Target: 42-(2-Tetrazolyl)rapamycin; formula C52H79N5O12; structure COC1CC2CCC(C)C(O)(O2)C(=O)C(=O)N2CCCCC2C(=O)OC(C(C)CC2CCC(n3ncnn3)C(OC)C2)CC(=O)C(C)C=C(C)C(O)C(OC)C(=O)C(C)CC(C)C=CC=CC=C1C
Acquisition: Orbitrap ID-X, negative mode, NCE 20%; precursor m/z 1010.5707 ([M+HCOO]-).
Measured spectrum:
(69.0203,14.8) (CHN4-)
(147.1170,12.7)
(168.0656,18.1)
(261.1851,49.2)
(373.2231,100.0)
(546.3411,15.3)
(590.3337,45.5)
(964.5644,12.6) (C52H78N5O12-)
